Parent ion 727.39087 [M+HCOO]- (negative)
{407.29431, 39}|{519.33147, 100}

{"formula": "C36H58O12", "fragments": "519.33147 C30H47O7-; 407.29431 C28H39O2-", "rdbe": "8", "class": "Prenol lipids / Triterpenoids", "smiles": "CC1(C)CCC2(C(=O)OC3OC(CO)C(O)C(O)C3O)CCC3(C)C(=CCC4C5(C)CC(O)C(O)C(CO)(CO)C5CCC43C)C2C1O", "instrument": "Orbitrap ID-X, MSn scans merged into one pseudo-MS2", "collision_energy": "merged NCE 20/30/40/60"}
